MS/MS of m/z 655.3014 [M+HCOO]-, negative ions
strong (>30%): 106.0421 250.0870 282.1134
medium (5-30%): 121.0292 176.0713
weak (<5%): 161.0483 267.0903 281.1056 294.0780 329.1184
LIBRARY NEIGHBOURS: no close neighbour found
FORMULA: C37H42N2O6
FRAGMENTS: 282.1134 C17H16NO3-, 250.0870 C16H12NO2-, 176.0713 C10H10NO2-, 121.0292 C7H5O2-, 106.0421 C7H6O-
NAME: Liensinine
SMILES: COc1cc2c(cc1OC)C(Cc1ccc(O)c(Oc3cc4c(cc3OC)CCN(C)C4Cc3ccc(O)cc3)c1)N(C)CC2
MAIN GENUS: Nelumbo
INSTRUMENT: Orbitrap ID-X
COLLISION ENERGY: NCE 60%
